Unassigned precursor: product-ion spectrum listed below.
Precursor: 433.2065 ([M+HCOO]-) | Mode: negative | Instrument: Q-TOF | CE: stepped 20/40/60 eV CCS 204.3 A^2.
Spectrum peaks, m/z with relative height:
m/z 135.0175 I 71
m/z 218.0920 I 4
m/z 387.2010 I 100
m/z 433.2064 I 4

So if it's [M+HCOO]-, the molecule itself is 433.2065 - 44.9982 = 388.2083 Da.
Q: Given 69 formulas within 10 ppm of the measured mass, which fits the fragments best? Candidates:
C16H24N10O2 -0.2 ppm, 100%
C12H29FN6O7 +0.3 ppm, 100%
C18H27F3N4O2 -0.8 ppm, 100%
C13H33N4O7P -1.0 ppm, 100%
C16H26F6N4 +5.5 ppm, 100%
Fragment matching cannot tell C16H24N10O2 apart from C18H27F3N4O2; the correct formula is C18H27F3N4O2 (-0.8 ppm, RDBE 6).
Explained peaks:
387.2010 C18H26F3N4O2-, loss of formic acid from the adduct (CH2O2)
218.0920 C9H11F3N3-, loss of C10H17NO4
135.0175 C4H2F3N2-, loss of C15H26N2O4
Bond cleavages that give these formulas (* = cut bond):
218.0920 *N1CCC(n2ccc(C(F)(F)F)n2)CC1
135.0175 *n1ccc(C(F)(F)F)n1
Match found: C18H27F3N4O2 / CC1(C)CC(NC(=O)N2CCC(n3ccc(C(F)(F)F)n3)CC2)C(C)(C)O1
